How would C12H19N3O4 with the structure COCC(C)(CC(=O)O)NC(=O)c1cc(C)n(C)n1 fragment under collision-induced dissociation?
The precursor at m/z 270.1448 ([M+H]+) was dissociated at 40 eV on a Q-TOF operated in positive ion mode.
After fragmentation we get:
| m/z | rel. int. |
|---|---|
| 81.034 | 3 |
| 85.066 | 2 |
| 99.044 | 4 |
| 113.060 | 7 |
| 122.072 | 7 |
| 123.056 | 100 |
| 150.103 | 2 |
CCS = 160.6
